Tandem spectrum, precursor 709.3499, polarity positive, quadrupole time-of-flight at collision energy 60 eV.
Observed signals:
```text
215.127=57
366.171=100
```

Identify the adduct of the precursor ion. [2M+Na]+. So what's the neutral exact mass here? 343.1808. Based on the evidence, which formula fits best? C18H22FN5O. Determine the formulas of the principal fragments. 215.127 C10H16N4Na+. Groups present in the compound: urea, benzene ring, piperidine, aryl fluoride. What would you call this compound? 1-[(3-fluorophenyl)methyl]-3-methyl-3-[1-(pyridazin-3-yl)piperidin-3-yl]urea. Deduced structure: C(=O)(NCc1cccc(F)c1)N(C)C1CCCN(c2cccnn2)C1.
